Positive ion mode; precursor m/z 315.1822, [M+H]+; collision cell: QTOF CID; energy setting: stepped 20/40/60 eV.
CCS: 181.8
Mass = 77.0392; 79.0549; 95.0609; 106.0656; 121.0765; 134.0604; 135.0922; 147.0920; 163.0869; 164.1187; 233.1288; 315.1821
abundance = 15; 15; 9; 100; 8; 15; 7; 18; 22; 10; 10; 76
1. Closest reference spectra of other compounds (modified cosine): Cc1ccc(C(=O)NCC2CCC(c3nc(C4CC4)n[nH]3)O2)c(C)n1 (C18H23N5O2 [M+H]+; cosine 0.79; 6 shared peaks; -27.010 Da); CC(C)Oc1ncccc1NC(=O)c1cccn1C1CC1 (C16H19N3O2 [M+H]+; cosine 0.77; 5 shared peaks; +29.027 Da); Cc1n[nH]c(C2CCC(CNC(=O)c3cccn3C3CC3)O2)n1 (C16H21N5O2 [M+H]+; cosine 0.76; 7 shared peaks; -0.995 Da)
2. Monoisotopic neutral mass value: 314.1743
3. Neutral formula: C17H22N4O2
4. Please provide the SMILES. CCc1ccnc(C(=O)N2CC(CO)C(c3cnn(C)c3)C2)c1
